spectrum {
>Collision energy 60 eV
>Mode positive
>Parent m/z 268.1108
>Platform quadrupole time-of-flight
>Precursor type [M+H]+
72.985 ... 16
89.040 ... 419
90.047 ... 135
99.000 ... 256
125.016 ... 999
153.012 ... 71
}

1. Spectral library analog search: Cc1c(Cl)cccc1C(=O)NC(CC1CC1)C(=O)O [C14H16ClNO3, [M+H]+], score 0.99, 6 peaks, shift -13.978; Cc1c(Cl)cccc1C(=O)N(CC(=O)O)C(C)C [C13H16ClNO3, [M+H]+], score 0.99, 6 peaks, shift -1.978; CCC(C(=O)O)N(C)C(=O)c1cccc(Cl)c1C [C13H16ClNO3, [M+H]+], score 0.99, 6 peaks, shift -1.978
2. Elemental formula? C14H18ClNO2
3. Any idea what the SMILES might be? Cc1c(Cl)cccc1C(=O)NC(C)C1CCOC1
